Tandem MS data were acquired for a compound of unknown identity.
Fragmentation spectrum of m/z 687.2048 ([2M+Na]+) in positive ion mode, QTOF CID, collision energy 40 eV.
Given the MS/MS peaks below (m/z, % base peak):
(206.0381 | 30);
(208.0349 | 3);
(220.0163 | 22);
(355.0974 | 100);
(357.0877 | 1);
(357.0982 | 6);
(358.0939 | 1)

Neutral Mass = 332.1082
Formula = C18H20O4S
Groups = benzene ring
Smiles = CCOc1ccccc1CS(=O)Cc1cccc2c1OCCO2
Name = 5-{[(2-ethoxyphenyl)methanesulfinyl]methyl}-2,3-dihydro-1,4-benzodioxine
